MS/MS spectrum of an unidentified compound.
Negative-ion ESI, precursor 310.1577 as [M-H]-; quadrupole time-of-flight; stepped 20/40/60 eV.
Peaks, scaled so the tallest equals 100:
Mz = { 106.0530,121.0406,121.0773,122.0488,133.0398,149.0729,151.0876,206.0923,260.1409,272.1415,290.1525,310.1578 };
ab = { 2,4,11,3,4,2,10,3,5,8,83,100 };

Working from [M-H]-: M = 310.1577 + 1.0073 = 311.1650 Da.
The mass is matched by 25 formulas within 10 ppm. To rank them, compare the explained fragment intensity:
C15H22FN3O3 +1.5 ppm, 100%
C9H23FN7O2P +4.8 ppm, 97%
C8H19F2N9O2 +6.4 ppm, 97%
Fragment-based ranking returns C15H22FN3O3; error = +1.5 ppm, RDBE = 6.
Major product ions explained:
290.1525 C15H20N3O3-, loss of hydrogen fluoride (FH)
272.1415 C12H19FN3O3-, loss of C3H2
260.1409 C14H18N3O2-, loss of CH3FO
151.0876 C8H11N2O-, loss of C7H10FNO2
121.0773 C7H9N2-, loss of C8H12FNO3
Candidate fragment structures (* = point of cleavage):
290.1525 *C1(CO)CCCN(C(=O)c2c[nH]nc2C2CCOCC2)C1
272.1415 *N(CC(*)(F)CO)C(=O)c1c[nH]nc1C1CCOCC1
260.1409 *C1(*)CCCN(C(=O)c2c[nH]nc2C2CCOCC2)C1
151.0876 *c1c[nH]nc1C1CCOCC1
Identity: {3-fluoro-1-[3-(oxan-4-yl)-1H-pyrazole-4-carbonyl]piperidin-3-yl}methanol, C15H22FN3O3, structure O1CCC(c2n[nH]cc2C(=O)N2CCCC(F)(CO)C2)CC1.
